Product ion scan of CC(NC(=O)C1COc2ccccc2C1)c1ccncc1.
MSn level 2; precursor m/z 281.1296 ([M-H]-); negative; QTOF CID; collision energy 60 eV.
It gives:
|m/z|intensidad|asignación|
|:-:|:-:|:-:|
|106.042|11|C7H6O-|
|107.050|7|C7H7O-|
|117.034|6|C8H5O-|
|119.051|9|C8H7O-|
|131.051|9|C9H7O-|
|133.067|100|C9H9O-|
CCS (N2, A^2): 170.2
